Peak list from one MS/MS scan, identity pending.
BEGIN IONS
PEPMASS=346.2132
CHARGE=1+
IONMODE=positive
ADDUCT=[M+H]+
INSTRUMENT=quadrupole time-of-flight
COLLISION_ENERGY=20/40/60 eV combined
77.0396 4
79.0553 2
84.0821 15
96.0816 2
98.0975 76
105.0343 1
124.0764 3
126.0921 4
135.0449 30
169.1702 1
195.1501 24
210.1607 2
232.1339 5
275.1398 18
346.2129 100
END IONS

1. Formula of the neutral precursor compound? C19H27N3O3
2. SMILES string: C1CCCN1CC1CCN(C(=O)NCc2cccc3c2OCO3)CC1
